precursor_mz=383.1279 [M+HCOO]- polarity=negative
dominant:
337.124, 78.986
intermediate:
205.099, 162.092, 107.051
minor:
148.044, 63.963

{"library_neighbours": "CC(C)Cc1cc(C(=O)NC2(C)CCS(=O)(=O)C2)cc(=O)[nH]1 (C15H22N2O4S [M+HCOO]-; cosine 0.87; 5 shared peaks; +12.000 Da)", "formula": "C16H22N2O4S", "smiles": "Cc1cccc2c1OCCC2NC(=O)N1CCC(S(C)(=O)=O)C1", "instrument": "Bruker timsTOF Pro 2", "collision_energy": "20/40/60 eV combined", "ccs": "190.5"}
